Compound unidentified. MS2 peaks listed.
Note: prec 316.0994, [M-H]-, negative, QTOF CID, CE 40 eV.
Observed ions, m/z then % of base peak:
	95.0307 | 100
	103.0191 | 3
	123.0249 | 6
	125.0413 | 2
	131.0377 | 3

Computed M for [M-H]-: 316.0994 + 1.0073 = 317.1067
Elemental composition C17H16FNO4 (+1.1 ppm, RDBE 10), picked from 53 formulas within 10 ppm.
Fragment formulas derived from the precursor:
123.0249 C7H4FO-, loss of C10H11NO3
103.0191 C7H3O-, loss of C10H12FNO3
95.0307 C6H4F-, loss of C11H11NO4
Fragment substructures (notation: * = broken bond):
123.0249 *c1cc(F)ccc1OC
103.0191 *c1ccc(OC)c(*)c1
95.0307 *c1ccc(F)cc1*
Conclusion: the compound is COC(=O)c1cc(C)cc(NC(=O)c2cc(F)ccc2OC)c1, formula C17H16FNO4.
